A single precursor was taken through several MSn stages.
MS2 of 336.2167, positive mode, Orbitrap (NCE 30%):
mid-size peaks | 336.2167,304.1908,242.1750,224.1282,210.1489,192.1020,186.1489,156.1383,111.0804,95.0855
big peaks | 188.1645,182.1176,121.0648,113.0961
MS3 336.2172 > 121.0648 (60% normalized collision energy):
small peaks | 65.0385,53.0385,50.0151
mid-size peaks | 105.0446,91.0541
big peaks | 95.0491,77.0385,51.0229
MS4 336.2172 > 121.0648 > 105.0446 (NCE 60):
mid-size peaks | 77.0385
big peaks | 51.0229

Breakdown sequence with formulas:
C19H30NO4+ -(C11H21NO3)-> C8H9O+
Which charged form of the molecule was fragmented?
[M+H]+
Assigned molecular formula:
C19H29NO4
Identified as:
N-(2-methoxyethyl)-N-[(4-methyloxan-4-yl)methyl]-2-phenoxypropanamide
Resolved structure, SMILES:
COCCN(CC1(C)CCOCC1)C(=O)C(C)Oc1ccccc1
